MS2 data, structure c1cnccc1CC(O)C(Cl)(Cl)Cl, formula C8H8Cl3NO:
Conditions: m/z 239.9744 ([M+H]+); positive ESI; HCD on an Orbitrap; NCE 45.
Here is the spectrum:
strong (>30%): 93.0573
medium (5-30%): 80.0495 140.0263 186.9953 203.9980 221.9643 239.9748
weak (<5%): 94.0651 106.0652 122.0601 152.0262 168.0213
